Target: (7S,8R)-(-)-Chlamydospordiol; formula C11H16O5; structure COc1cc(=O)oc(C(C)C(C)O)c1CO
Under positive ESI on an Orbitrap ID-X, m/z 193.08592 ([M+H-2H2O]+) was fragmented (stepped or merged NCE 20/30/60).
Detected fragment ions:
strong (>30%): 193.08617 [C11H13O3+] 165.09113 [C10H13O2+]
medium (5-30%): 105.06965 161.05965 [C10H9O2+] 69.06959 133.06466 [C9H9O+] 79.05394 179.07032 [C10H11O3+]
